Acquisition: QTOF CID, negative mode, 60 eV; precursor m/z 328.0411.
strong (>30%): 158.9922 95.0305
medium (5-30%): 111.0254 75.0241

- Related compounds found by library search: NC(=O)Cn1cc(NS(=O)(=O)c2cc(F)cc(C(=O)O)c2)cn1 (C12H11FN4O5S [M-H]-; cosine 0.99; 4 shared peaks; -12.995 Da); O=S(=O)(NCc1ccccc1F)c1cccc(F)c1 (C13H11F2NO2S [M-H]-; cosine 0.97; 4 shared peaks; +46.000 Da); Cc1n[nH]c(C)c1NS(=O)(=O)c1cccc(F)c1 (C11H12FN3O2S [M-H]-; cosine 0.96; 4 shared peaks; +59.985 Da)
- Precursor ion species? [M-H]-
- Neutral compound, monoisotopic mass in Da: 329.0482
- Which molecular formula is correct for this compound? C12H12FN3O5S
- Precursor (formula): C12H11FN3O5S-
- Write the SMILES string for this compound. O=C(O)c1ccc(S(=O)(=O)Nc2cnn(CCO)c2)cc1F
